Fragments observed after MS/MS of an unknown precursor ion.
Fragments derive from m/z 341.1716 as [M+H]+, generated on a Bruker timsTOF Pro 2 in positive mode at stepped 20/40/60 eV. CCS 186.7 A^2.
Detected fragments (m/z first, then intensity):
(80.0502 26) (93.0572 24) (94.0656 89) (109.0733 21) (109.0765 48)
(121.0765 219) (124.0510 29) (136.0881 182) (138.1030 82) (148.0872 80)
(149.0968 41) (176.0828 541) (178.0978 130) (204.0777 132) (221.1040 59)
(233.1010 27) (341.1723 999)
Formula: C17H20N6O2
Smiles: Cc1n[nH]c2c1CN(C(=O)Cc1c(C)nc3cc(=O)[nH]n3c1C)CC2
